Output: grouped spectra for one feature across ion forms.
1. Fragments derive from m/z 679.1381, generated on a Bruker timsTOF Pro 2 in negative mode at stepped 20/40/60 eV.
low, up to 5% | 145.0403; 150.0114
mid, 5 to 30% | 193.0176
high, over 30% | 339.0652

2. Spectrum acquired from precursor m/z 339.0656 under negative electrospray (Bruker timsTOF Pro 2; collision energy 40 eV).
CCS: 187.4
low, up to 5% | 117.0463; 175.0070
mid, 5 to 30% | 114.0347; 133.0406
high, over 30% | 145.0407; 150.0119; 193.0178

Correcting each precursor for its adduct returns 340.0727 from 679.1381 as [2M-H]-; 340.0729 from 339.0656 as [M-H]-.
Q: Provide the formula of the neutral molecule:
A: C17H13ClN4O2
Q: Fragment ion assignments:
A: from the [M-H]- precursor, 193.0178 C9H6ClN2O-; 150.0119 C8H5ClN-; 145.0407 C8H5N2O-; 133.0406 C7H5N2O-; 114.0347 C8H4N-
Q: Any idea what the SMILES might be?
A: O=C(NCc1ccc2[nH]c(=O)[nH]c2c1)c1cc2ccc(Cl)cc2[nH]1
Q: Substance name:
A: 6-chloro-N-[(2-oxo-2,3-dihydro-1H-1,3-benzodiazol-5-yl)methyl]-1H-indole-2-carboxamide
